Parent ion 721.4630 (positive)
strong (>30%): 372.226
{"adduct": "[2M+Na]+", "neutral_mass": "349.2365", "formula": "C19H31N3O3", "instrument": "Bruker timsTOF Pro 2", "collision_energy": "40 eV", "ccs": "291.0"}
